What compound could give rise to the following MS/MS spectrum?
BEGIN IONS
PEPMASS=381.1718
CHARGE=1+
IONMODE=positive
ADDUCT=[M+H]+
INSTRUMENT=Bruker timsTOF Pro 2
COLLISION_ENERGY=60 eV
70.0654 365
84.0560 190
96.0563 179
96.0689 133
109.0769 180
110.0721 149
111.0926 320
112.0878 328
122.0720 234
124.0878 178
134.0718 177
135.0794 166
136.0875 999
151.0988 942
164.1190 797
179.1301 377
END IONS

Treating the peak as [M+H]+ leaves a neutral of 381.1718 - 1.0073 = 380.1645 Da.
Formula: C16H24N6O3S, +3.9 ppm, RDBE 8 (one of 92 candidates at 10 ppm).
Working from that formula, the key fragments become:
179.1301 C9H15N4+, loss of C7H10N2O3S
164.1190 C9H14N3+, loss of C7H11N3O3S
151.0988 C7H11N4+, loss of C9H14N2O3S
136.0875 C7H10N3+, loss of C9H15N3O3S
112.0878 C5H10N3+, loss of C11H15N3O3S
111.0926 C6H11N2+, loss of C10H14N4O3S
70.0654 C4H8N+, loss of C12H17N5O3S
Structural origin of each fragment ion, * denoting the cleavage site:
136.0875 *CCN(*)c1ccnn1CC
112.0878 *N(*)c1ccnn1CC
111.0926 *c1c[nH]c(C(C)C)n1
The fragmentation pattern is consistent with CCn1nccc1N1CCCC(NS(=O)(=O)c2c[nH]c(C(C)C)n2)C1=O, formula C16H24N6O3S.
